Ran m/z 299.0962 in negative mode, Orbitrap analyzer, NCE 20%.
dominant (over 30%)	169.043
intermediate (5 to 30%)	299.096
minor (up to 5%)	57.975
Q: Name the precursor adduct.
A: [M-H]-
Q: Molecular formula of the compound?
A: C15H16N4OS
Q: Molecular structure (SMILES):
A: CCCc1cc(=O)nc(SCc2nc3ccccc3[nH]2)[nH]1
